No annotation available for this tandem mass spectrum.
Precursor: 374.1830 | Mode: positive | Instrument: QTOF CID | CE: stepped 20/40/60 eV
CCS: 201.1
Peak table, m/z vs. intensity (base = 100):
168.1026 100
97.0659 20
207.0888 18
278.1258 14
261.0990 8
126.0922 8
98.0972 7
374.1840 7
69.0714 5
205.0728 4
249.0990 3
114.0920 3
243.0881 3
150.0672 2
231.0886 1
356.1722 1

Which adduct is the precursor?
[M+H]+
Formula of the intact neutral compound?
C18H23N5O4
Enter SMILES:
Cn1c(=O)c2cc(NC(=O)CCNC(=O)C3CCCC3)cnc2n(C)c1=O
